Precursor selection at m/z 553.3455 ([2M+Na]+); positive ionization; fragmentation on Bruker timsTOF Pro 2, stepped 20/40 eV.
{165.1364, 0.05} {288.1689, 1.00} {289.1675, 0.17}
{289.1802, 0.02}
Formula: C14H23N3O2
Smiles: CCN(C)CC1CCN(C(=O)NCc2ccco2)C1
Name: 3-{[ethyl(methyl)amino]methyl}-N-[(furan-2-yl)methyl]pyrrolidine-1-carboxamide
